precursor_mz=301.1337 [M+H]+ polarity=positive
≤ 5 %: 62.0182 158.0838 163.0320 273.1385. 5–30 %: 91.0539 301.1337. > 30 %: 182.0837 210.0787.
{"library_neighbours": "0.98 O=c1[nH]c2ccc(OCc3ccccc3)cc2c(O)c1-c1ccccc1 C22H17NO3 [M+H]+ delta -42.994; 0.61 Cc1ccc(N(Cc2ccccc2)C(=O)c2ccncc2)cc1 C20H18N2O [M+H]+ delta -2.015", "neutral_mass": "300.1263", "formula": "C20H16N2O", "precursor_ion": "C20H17N2O+", "fragments": "210.0787 C13H10N2O+; 182.0837 C12H10N2+; 91.0539 C7H7+", "smiles": "c1ccc(COc2ccc(-c3nc4ccccc4[nH]3)cc2)cc1", "instrument": "Orbitrap ID-X", "collision_energy": "NCE 45%"}
